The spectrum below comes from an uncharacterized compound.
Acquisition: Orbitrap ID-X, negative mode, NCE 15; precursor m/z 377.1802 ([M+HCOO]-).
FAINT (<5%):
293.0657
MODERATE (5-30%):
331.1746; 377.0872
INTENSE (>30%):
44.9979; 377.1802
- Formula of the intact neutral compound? C16H28O7
- Structure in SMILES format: CC1(C)OC2(C)CCC1CC2OC1OC(CO)C(O)C(O)C1O
- Which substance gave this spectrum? (1R,4S,6R)-1,3,3-Trimethyl-2-oxabicyclo[2.2.2]oct-6-yl beta-D-glucopyranoside
